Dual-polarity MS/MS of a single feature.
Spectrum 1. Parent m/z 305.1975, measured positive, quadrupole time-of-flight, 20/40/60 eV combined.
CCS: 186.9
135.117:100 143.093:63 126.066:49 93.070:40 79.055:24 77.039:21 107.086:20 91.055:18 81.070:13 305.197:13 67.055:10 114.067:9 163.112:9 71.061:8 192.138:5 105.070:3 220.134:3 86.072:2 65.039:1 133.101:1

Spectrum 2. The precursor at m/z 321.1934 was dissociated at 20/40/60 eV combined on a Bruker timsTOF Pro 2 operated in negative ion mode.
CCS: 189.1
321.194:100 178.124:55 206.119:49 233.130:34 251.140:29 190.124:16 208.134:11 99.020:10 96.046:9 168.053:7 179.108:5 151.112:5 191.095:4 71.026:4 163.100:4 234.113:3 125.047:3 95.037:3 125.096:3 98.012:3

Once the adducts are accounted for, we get 322.2008 from 305.1975 as [M+H-H2O]+, 322.2007 from 321.1934 as [M-H]-.
{"formula": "C16H26N4O3", "fragments": "from the [M-H]- precursor, 208.134 C12H18NO2-, 190.124 C12H16NO-, 179.108 C11H15O2-, 178.124 C11H16NO-, 96.046 C5H6NO-", "smiles": "CN(C)c1noc(CNC(=O)C2CC(O)(C3CCCCC3)C2)n1"}
